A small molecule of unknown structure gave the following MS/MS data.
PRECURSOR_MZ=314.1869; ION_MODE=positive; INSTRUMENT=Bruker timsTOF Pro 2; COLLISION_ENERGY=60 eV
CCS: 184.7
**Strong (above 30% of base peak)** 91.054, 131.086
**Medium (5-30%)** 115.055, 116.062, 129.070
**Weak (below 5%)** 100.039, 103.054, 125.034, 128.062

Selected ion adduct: [M+H]+
Deduce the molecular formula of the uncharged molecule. C18H23N3O2
Output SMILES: CC(C)c1nnc(CCC(=O)NC2CCCc3ccccc32)o1
